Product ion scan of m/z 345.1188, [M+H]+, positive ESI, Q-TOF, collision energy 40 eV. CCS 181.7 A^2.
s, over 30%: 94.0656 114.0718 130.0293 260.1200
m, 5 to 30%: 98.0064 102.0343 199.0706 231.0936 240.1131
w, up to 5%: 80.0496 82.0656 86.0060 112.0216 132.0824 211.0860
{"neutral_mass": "344.1107", "precursor_ion": "C17H18FN4OS+", "fragments": "260.1200 C14H15FN3O+, 240.1131 C14H14N3O+, 231.0936 C13H12FN2O+, 130.0293 C8H4NO+, 114.0718 C6H9FN+, 102.0343 C7H4N+, 98.0064 C4H4NS+, 94.0656 C6H8N+", "formula": "C17H17FN4OS", "rdbe": "11", "groups": "amide; tertiary amine; nitrile; benzene ring; pyrrolidine; thiazole", "smiles": "N#Cc1ccc(C(=O)NCC2CC(F)CN2Cc2nccs2)cc1"}
